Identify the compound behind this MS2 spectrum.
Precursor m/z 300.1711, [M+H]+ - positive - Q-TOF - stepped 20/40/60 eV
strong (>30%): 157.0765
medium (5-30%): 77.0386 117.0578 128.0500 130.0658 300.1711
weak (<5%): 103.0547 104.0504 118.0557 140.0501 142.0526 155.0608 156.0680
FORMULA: C17H21N3O2
SMILES: CC1C(C(=O)O)CCCN1Cc1cnn(-c2ccccc2)c1
NAME: rac-(2R,3R)-2-methyl-1-[(1-phenyl-1H-pyrazol-4-yl)methyl]piperidine-3-carboxylic acid
